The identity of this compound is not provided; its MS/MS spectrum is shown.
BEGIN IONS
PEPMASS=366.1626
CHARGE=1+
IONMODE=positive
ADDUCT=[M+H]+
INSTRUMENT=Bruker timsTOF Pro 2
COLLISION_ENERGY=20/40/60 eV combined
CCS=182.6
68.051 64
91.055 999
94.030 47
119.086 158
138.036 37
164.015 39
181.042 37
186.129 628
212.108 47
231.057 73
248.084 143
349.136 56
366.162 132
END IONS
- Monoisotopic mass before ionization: 365.1540
- Which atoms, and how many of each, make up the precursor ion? C21H21FN3O2+
- For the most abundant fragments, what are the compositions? 349.136 C21H18FN2O2+, 248.084 C12H11FN3O2+, 231.057 C12H8FN2O2+, 181.042 C8H6FN2O2+, 164.015 C8H3FNO2+, 138.036 C7H5FNO+, 68.051 C4H6N+
- State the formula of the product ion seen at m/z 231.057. C12H8FN2O2+
- What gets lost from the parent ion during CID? H3N (ammonia) to 349.136
- Which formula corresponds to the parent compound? C21H20FN3O2
- double_bond_equivalents: 13
- Present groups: amide, benzene ring, aryl fluoride
- Suggested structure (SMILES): CC(Cc1ccccc1)n1cccc1C(=O)Nc1ccc(F)c(C(N)=O)c1
